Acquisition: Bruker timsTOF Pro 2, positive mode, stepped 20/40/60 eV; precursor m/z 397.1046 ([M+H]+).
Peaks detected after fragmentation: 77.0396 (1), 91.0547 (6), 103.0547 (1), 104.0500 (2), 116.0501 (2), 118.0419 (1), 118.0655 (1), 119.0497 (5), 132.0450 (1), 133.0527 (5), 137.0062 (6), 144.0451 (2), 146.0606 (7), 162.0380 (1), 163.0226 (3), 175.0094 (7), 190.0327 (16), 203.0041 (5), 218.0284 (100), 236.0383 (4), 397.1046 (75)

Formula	C21H20N2O2S2
Fragments	218.0284 C11H8NO2S+; 203.0041 C10H5NO2S+; 190.0327 C10H8NOS+; 175.0094 C9H5NOS+; 163.0226 C9H7OS+; 133.0527 C8H7NO+; 91.0547 C7H7+
Smiles	c1ccc2c(c1)SCC(C)CN2C(=O)c1csc(-c2ccccc2OC)n1
Name	5-[2-(2-methoxyphenyl)-1,3-thiazole-4-carbonyl]-3-methyl-2,3,4,5-tetrahydro-1,5-benzothiazepine
